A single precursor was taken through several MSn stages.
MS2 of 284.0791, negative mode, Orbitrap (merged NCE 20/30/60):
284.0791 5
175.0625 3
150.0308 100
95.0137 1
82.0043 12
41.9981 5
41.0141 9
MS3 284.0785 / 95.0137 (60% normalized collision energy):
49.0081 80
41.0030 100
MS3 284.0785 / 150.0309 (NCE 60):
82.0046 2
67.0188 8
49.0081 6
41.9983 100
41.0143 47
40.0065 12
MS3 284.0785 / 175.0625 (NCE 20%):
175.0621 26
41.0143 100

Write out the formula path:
C13H10N5O3-, minus C7H6N2O gives C6H4N3O2-
adduct: [M-H]-
formula: C13H11N5O3
smiles: O=C(NCc1ccccn1)Nc1nnc(-c2ccco2)o1
